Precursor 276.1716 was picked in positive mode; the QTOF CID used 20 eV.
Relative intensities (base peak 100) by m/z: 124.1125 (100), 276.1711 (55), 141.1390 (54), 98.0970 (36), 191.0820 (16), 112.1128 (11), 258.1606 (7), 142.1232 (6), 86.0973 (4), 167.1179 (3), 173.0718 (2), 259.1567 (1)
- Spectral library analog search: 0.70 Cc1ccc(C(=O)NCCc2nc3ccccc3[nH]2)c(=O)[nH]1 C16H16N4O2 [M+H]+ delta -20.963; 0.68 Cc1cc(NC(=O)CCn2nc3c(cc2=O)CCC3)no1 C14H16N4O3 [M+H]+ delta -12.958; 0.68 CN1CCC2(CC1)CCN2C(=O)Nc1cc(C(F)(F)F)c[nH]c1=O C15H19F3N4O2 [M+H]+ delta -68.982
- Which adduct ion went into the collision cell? [M+H]+
- Anyone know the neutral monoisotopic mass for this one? 275.1634
- Formula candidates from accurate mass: C12H22FN3O3 (-0.7 ppm), C15H21N3O2 (+3.4 ppm), C8H18FN9O (+9.0 ppm); 10 CHNOPSFCl formulas within 10 ppm
- What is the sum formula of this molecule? C15H21N3O2
- Exercise: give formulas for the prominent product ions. 191.0820 C10H11N2O2+; 141.1390 C8H17N2+; 124.1125 C8H14N+; 112.1128 C7H14N+; 98.0970 C6H12N+
- SMILES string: C1CCCN(CC(O)CNc2nc3ccccc3o2)C1
